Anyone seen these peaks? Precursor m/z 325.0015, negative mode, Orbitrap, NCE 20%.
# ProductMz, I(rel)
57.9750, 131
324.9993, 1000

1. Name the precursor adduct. [M-H]-
2. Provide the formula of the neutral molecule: C13H15BrN2OS
3. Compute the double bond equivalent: 7
4. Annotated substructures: amide; benzene ring; pyrrolidine; aryl bromide
5. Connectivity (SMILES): Cc1ccc(C(=O)NC(=S)N2CCCC2)cc1Br
